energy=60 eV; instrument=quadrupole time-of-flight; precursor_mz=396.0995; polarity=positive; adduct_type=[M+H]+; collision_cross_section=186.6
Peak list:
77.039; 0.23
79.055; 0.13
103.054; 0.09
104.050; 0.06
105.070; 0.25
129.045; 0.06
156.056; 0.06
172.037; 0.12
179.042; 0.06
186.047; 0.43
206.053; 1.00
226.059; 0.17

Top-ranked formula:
C18H16F3N3O2S
Proposed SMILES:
Cc1ccc(C)c(S(=O)(=O)Nc2cnn(-c3ccccc3)c2C(F)(F)F)c1
